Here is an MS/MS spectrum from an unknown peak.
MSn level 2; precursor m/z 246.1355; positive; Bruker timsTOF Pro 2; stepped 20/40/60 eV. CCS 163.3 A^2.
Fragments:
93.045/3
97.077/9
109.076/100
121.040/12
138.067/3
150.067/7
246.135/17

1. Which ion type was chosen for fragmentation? [M+H]+
2. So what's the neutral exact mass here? 245.1277
3. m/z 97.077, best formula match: C5H9N2+
4. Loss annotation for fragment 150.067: C5H8N2
5. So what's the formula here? C12H15N5O
6. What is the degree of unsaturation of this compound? 8
7. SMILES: Cc1ncncc1C(=O)NCc1cnn(C)c1C
